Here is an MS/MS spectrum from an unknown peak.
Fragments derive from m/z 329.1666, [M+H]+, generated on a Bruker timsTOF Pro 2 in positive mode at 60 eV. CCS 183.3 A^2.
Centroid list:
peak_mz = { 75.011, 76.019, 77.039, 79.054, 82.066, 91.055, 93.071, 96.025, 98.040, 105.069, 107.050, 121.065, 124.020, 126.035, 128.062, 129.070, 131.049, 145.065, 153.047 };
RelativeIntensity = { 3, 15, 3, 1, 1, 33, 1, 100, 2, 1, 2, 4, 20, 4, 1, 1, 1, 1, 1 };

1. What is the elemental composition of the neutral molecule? C19H21FN2O2
2. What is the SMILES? c1(F)cncc(C(=O)N2CCC(Cc3ccccc3OC)CC2)c1
